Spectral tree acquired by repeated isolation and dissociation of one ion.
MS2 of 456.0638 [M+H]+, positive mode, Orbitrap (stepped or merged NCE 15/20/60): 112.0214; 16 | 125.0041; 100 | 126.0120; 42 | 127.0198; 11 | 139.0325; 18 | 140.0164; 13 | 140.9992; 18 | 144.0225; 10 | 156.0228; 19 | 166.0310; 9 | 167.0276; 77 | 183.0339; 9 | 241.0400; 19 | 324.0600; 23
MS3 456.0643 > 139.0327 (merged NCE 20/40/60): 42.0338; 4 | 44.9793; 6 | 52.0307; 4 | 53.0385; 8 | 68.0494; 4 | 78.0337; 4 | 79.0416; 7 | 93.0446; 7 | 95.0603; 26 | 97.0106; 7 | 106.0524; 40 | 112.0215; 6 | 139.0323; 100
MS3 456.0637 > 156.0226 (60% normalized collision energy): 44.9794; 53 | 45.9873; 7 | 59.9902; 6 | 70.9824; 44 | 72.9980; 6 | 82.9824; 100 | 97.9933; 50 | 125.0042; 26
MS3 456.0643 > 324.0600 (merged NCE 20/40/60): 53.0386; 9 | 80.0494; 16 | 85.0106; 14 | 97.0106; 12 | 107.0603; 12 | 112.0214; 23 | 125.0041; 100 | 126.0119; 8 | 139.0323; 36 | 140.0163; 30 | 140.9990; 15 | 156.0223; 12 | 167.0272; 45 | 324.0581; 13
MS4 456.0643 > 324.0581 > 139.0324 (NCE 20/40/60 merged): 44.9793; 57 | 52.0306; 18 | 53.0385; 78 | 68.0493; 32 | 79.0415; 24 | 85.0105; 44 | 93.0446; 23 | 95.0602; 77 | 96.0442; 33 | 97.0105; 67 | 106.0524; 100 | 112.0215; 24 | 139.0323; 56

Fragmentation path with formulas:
C16H18N5O7S2+ -(C11H12N2O6S)-> C5H6N3OS+
formula: C16H17N5O7S2
class: Organoheterocyclic compounds > Lactams > Beta lactams
np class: Amino acids and Peptides > β-lactams
smiles: O(CC1=C(C(=O)O)N2C(=O)C(NC(=O)C(=NOC)c3csc(N)n3)C2SC1)C(C)=O
name: cefotaxime
reported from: Melodinus khasianus, Melodinus cochinchinensis
